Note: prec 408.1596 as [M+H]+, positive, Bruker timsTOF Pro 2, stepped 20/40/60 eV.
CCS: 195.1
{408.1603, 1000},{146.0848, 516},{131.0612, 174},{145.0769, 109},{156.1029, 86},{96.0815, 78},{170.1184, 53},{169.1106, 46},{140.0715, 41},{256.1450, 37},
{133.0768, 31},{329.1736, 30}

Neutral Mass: 407.1515
Formula: C19H25N3O5S
Fragments: 170.1184 C9H16NO2+, 169.1106 C9H15NO2+, 156.1029 C8H14NO2+, 146.0848 C9H10N2+, 145.0769 C9H9N2+, 140.0715 C7H10NO2+, 131.0612 C8H7N2+, 96.0815 C6H10N+
Groups: ester, amide, sulfone, benzene ring, piperidine, imidazole
Smiles: CCOC(=O)C1CCCCN1C(=O)Cn1c(CS(C)(=O)=O)nc2ccccc21
